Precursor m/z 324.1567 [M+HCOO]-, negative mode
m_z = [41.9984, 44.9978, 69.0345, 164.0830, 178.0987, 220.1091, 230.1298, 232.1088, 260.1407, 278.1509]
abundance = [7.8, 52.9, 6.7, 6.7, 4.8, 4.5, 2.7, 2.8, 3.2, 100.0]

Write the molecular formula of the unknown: C14H21N3O3
Putative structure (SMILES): CN(C)c1ccc(C(=O)NCC2(O)CCOCC2)cn1
Which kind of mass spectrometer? Orbitrap ID-X, MSn scans merged into one pseudo-MS2
Collision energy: stepped or merged NCE 15/20/40/60
